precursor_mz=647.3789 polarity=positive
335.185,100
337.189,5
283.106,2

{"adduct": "[2M+Na]+", "formula": "C18H24N4O", "fragments": "335.185 C18H24N4NaO+", "rdbe": "9", "instrument": "Bruker timsTOF Pro 2", "collision_energy": "20 eV", "ccs": "258.4"}
